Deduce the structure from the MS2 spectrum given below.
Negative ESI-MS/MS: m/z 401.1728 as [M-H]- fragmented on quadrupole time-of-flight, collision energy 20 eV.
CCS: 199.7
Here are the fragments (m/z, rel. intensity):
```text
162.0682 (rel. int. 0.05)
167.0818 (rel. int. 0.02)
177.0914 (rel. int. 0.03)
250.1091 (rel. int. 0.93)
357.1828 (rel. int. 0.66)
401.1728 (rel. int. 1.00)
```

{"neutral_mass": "402.1791", "precursor_ion": "C21H25N2O6-", "fragments": "357.1828 C20H25N2O4-; 250.1091 C13H16NO4-; 162.0682 C10H10O2-", "neutral_losses": "CO2 (carbon dioxide) to 357.1828", "formula": "C21H26N2O6", "rdbe": "10", "groups": "carboxylic acid; amide; methoxy; benzene ring", "smiles": "COc1cc2c(cc1OC)C(CC(=O)O)N(C(=O)CCc1c(C)noc1C)CC2", "name": "2-{2-[3-(3,5-dimethyl-1,2-oxazol-4-yl)propanoyl]-6,7-dimethoxy-1,2,3,4-tetrahydroisoquinolin-1-yl}acetic acid"}
